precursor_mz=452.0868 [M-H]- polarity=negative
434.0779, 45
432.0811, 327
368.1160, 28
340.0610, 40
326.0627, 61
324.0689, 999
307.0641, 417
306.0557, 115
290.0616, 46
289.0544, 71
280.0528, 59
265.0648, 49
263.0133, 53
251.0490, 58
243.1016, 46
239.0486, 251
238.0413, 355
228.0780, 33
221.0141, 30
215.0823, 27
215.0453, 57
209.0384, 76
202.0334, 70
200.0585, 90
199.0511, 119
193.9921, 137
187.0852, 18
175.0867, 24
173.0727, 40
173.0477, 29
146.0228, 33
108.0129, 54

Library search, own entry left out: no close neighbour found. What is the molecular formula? C20H21ClFN3O4S. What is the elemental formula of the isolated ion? C20H20ClFN3O4S-. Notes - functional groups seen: amide, lactam, sulfonamide, benzene ring, piperazine, aryl fluoride, aryl chloride. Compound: 3-{4-[(3-chlorophenyl)methyl]-3-oxopiperazine-1-carbonyl}-N-ethyl-4-fluorobenzene-1-sulfonamide. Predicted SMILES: CCNS(=O)(=O)c1ccc(F)c(C(=O)N2CCN(Cc3cccc(Cl)c3)C(=O)C2)c1. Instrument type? Bruker timsTOF Pro 2. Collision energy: 40 eV. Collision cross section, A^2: 197.6.
